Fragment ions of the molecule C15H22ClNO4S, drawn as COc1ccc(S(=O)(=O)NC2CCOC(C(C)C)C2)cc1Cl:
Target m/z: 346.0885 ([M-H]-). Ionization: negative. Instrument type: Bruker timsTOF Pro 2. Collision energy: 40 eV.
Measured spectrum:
346.0882	63.2
288.0100	45.4
286.0306	40.9
267.1031	24.2
259.9791	33.9
189.9498	100.0
180.0221	32.9
153.0113	49.2
141.9826	56.7
140.9994	27.2
140.0035	70.5
125.9885	52.3
Collision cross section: 182.0
